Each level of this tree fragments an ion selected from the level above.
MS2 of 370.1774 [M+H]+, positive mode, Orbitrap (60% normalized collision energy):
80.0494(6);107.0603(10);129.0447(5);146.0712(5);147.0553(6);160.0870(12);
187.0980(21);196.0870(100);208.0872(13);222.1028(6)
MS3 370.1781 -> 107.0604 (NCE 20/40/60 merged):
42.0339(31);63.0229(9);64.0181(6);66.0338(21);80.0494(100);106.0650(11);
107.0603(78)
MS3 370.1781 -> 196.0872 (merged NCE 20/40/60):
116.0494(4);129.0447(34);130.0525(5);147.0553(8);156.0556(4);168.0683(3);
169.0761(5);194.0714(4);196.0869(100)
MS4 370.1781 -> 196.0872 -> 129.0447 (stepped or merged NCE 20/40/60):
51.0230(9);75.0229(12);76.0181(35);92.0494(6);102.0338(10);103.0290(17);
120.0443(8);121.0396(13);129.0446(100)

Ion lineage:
C21H20N7+ -(C9H10N4)-> C12H10N3+
1. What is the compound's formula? C21H19N7
2. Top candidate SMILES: Cc1ncc(C)n2nc(C3CC3c3nc4c5cccnc5ccn4c3C)nc12
